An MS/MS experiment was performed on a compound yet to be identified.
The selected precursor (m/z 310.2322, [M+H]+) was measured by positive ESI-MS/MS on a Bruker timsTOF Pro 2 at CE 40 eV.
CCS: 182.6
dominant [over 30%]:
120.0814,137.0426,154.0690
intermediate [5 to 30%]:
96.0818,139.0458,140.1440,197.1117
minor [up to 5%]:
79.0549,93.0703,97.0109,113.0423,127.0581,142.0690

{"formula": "C17H31N3S", "name": "N-[(2-tert-butyl-1,3-thiazol-5-yl)methyl]-2,2,6,6-tetramethylpiperidin-4-amine", "smiles": "CC(C)(C)c1ncc(CNC2CC(C)(C)NC(C)(C)C2)s1"}
